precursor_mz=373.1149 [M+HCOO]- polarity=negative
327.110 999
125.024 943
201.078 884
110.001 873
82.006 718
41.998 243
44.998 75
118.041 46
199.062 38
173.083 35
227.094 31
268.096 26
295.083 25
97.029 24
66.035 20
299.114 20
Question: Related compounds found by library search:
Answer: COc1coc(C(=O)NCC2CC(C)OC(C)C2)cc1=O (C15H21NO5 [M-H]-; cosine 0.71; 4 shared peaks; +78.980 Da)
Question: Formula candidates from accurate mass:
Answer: C16H16N4O4 (-1.4 ppm), C18H23Cl2F (+1.9 ppm), C15H20O8 (+2.7 ppm), C17H17FN4S (+2.7 ppm), C16H19ClF2N2O (+4.0 ppm); 30 CHNOPSFCl formulas within 5 ppm
Question: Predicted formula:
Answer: C16H16N4O4
Question: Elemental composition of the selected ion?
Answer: C17H17N4O6-
Question: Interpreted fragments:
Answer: 327.110 C16H15N4O4-, 201.078 C10H9N4O-, 173.083 C9H9N4-, 125.024 C6H5O3-, 118.041 C6H4N3-, 82.006 C4H2O2-, 41.998 CNO-
Question: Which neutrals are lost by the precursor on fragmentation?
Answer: CH2O2 (formic acid from the adduct) to 327.110
Question: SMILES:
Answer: COc1coc(C(=O)NCCCc2nnc3ccccn23)cc1=O
Question: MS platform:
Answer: Orbitrap ID-X, MSn scans merged into one pseudo-MS2
Question: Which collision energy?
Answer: NCE 15/20/40/60 merged
